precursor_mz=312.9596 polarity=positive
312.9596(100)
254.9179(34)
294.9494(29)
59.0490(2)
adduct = [M+H]+
neutral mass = 311.9526
formula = C8H10ClIN2O
fragments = 294.9494 C8H9ClIN2+; 254.9179 C5H5ClIN2+
groups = alcohol, pyridine, aryl chloride
smiles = CC(CO)Nc1cc(I)c(Cl)cn1
instrument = Orbitrap ID-X
collision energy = 20% (normalized)
